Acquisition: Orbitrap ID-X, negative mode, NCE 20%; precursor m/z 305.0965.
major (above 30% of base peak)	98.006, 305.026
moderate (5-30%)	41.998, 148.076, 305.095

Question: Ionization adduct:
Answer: [M-H]-
Question: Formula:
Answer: C15H18N2O3S
Question: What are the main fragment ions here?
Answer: 98.006 C4H4NS-, 41.998 CNO-
Question: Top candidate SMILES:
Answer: COc1cccc(C(CNC(=O)Nc2cccs2)OC)c1
